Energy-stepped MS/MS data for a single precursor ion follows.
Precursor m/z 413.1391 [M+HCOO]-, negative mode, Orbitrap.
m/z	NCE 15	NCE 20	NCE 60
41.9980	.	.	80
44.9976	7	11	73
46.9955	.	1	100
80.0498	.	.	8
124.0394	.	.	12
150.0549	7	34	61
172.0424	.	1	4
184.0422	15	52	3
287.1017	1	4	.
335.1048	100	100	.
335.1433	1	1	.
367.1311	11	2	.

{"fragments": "150.0549 C8H8NO2-; 124.0394 C6H6NO2-; 46.9955 CH3S-; 44.9976 CHO2-; 41.9980 CNO-", "formula": "C17H24N2O5S", "smiles": "CSCCC(NC(=O)CCNC(=O)c1cccc(OC)c1)C(=O)OC"}
